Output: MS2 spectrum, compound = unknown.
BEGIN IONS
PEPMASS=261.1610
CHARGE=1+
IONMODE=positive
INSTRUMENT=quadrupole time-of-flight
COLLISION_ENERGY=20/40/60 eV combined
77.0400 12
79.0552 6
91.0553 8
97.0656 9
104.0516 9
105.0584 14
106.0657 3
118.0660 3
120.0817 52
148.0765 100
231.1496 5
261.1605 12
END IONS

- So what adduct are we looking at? [M+H-H2O]+
- Formula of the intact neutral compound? C15H22N2O3
- Candidate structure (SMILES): CN(C)c1cccc(C(=O)NCC2(O)CCOCC2)c1
- Best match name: 3-(dimethylamino)-N-[(4-hydroxyoxan-4-yl)methyl]benzamide
